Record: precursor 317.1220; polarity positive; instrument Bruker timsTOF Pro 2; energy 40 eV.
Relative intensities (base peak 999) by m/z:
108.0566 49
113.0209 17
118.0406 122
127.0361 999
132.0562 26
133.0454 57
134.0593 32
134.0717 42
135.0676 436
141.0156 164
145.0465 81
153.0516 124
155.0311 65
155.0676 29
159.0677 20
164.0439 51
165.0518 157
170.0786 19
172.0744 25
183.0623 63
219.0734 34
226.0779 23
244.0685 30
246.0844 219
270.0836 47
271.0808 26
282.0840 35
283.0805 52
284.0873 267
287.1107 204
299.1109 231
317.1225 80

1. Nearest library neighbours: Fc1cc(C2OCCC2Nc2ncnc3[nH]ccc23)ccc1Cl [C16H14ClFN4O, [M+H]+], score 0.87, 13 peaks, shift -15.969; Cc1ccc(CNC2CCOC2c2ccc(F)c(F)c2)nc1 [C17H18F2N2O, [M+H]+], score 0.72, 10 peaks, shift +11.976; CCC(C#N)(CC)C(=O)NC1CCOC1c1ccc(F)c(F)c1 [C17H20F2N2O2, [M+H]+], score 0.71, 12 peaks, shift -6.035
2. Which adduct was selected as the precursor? [M+H]+
3. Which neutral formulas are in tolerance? C8H21FN6O2S2 (-1.3 ppm), C12H26Cl2N2OS (+1.4 ppm), C16H14F2N4O (+3.7 ppm), C10H16N6O6 (+5.0 ppm); 53 CHNOPSFCl formulas within 10 ppm
4. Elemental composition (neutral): C16H14F2N4O
5. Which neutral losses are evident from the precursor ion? H2O (water) to 299.1109, CH2O (formaldehyde) to 287.1107
6. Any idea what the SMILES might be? Fc1ccc(C2OCCC2Nc2ncnc3[nH]ccc23)cc1F
